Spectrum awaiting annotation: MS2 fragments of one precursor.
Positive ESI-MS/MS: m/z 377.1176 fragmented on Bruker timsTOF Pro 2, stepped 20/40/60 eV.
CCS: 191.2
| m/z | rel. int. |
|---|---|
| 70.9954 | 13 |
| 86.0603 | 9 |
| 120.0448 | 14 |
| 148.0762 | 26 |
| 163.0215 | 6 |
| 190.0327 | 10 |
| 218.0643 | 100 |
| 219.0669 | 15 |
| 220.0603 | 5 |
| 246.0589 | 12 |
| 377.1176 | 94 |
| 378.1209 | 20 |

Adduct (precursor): [M+H]+
Provide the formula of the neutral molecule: C18H20N2O5S
Predicted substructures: carboxylic acid, amide, benzene ring, morpholine, thiazole
Any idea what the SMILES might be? CCOc1ccc(-c2nc(CC(=O)N3CCOC(C(=O)O)C3)cs2)cc1
